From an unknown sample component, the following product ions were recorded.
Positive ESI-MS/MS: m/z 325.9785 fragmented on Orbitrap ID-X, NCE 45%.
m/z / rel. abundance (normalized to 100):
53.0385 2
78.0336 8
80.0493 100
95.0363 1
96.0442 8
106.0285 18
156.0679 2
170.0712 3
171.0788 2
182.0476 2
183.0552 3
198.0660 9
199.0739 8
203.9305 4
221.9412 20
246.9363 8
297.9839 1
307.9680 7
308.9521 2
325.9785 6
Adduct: [M+H]+
Formula: C11H8IN3O
Smiles: O=C(Nc1ccc(I)cn1)c1cccnc1
Name: N-(5-iodopyridin-2-yl)pyridine-3-carboxamide
